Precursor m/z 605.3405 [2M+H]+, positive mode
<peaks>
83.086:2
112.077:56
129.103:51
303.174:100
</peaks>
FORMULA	C14H26N2O3S
FRAGMENTS	303.174 C14H27N2O3S+; 129.103 C6H13N2O+; 112.077 C6H10NO+
SMILES	C1CCCC(CCS(=O)(=O)NC2CC(=O)N(CC)C2)C1
INSTRUMENT	Bruker timsTOF Pro 2
COLLISION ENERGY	60 eV
CCS	243.5
